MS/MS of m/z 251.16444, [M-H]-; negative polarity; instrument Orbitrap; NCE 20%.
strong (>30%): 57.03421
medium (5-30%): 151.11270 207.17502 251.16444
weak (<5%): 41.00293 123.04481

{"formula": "C15H24O3", "fragments": "207.17502 C14H23O-; 151.11270 C10H15O-; 57.03421 C3H5O-; 41.00293 C2HO-", "neutral_losses": "CO2 (carbon dioxide) to 207.17502", "class": "Lipids and lipid-like molecules > Fatty Acyls > Fatty acids and conjugates", "groups": "carboxylic acid, ketone", "smiles": "C(=C)(C=CC(CCC(=O)O)C(C)C)CCC(C)=O"}
